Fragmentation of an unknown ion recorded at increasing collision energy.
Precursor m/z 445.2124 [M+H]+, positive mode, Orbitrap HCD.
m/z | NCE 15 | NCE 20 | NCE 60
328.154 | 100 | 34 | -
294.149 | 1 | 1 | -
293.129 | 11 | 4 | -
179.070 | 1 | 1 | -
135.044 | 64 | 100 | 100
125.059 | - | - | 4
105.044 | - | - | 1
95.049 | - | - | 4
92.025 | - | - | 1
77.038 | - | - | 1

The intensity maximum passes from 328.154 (C19H22NO4+) at low energy to 135.044 (C8H7O2+) at high energy.
Fragments: 328.154 C19H22NO4+, 293.129 C18H17N2O2+, 135.044 C8H7O2+
Formula: C27H28N2O4
Smiles: CCOc1ccc(C(CNC(=O)c2ccc(OC)cc2)c2c[nH]c3ccccc23)cc1OC
